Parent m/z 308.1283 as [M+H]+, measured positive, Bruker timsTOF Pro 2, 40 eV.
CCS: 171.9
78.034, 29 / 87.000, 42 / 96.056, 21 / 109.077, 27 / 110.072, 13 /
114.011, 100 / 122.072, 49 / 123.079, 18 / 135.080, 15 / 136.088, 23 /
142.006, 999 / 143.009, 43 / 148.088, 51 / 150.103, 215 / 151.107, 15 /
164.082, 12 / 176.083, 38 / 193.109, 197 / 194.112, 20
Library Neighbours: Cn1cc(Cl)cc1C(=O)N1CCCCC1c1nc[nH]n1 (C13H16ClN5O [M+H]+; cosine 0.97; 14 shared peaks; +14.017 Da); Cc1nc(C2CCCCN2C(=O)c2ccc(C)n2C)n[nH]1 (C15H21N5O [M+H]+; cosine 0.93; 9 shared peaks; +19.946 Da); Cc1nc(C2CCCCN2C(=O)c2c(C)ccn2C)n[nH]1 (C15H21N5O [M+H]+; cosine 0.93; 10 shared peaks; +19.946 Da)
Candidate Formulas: C14H18ClN5O (+3.4 ppm), C13H18N5O2P (+3.9 ppm), C14H26ClNS2 (+4.9 ppm), C9H15F6N5 (-7.0 ppm); 38 CHNOPSFCl formulas within 10 ppm
Formula: C14H18ClN5O
Fragments: 150.103 C8H12N3+, 142.006 C6H5ClNO+, 114.011 C5H5ClN+
Smiles: Cc1nc(C2CCCCN2C(=O)c2cc(Cl)cn2C)n[nH]1
